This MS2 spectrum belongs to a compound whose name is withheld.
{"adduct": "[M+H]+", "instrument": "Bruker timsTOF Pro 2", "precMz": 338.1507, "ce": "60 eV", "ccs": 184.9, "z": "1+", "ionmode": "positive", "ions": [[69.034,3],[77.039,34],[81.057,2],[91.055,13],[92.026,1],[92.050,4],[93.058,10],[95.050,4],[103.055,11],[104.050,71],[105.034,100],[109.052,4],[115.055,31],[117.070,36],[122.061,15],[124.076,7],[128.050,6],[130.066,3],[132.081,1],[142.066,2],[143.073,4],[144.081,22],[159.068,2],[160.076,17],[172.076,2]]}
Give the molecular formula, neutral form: C19H19N3O3
Functional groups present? methoxy, urea, benzene ring
Top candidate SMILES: COc1ccc(NC(=O)NCCc2coc(-c3ccccc3)n2)cc1
